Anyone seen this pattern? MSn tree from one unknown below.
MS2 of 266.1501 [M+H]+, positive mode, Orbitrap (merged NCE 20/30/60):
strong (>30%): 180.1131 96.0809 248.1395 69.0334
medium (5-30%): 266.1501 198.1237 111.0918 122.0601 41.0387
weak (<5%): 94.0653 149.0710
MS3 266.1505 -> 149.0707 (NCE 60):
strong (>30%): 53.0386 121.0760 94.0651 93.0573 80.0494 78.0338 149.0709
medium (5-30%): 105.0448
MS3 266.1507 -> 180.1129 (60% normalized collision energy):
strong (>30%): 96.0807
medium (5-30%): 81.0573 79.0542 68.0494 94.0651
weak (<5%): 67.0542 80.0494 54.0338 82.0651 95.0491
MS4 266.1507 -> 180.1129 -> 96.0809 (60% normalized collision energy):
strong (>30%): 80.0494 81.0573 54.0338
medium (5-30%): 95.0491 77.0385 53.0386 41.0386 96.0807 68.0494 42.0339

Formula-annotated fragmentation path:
C13H20N3O3+ -(C5H11NO2)-> C8H9N2O+
C13H20N3O3+ -(C4H6O2)-> C9H14N3O+ -(C3H4N2O)-> C6H10N+
formula: C13H19N3O3
smiles: Cc1noc(CC2(O)CCCN(C(=O)C3CC3)C2)n1
